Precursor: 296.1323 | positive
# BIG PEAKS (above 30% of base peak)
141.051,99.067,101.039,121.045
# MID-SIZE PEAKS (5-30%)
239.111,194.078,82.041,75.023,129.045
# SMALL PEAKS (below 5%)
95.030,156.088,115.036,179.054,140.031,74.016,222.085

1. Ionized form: [M+H]+
2. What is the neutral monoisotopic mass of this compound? 295.1245
3. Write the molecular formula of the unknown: C13H15F2N5O
4. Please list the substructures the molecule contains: urea, benzene ring, aryl fluoride
5. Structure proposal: CNC(=O)NCc1cn(C(C)c2ccc(F)cc2F)nn1
6. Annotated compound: 1-({1-[(1S)-1-(2,4-difluorophenyl)ethyl]-1H-1,2,3-triazol-4-yl}methyl)-3-methylurea
7. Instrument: Bruker timsTOF Pro 2
8. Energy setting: 20/40/60 eV combined
9. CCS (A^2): 242.1
